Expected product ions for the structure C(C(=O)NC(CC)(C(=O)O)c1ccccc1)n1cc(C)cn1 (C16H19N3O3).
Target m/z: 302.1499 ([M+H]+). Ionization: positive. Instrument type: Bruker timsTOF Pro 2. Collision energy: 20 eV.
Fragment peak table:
302.150; 7 = C16H20N3O3+
256.145; 100 = C15H18N3O+
163.076; 3 = C10H11O2+
146.097; 5 = C10H12N+
140.083; 45 = C6H10N3O+
135.081; 9 = C9H11O+
134.097; 11 = C9H12N+
117.071; 3 = C9H9+
107.050; 11 = C7H7O+
95.061; 11 = C5H7N2+
91.055; 5 = C7H7+
